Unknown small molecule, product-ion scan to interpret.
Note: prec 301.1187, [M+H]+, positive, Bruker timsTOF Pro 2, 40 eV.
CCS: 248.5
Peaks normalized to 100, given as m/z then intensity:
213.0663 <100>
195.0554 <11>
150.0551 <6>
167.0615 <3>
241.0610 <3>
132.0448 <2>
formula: C16H16N2O4
rdbe: 10
name: methyl 2-(2-cyclobutyl-1,3-oxazole-4-amido)benzoate
smiles: COC(=O)c1ccccc1NC(=O)c1coc(C2CCC2)n1
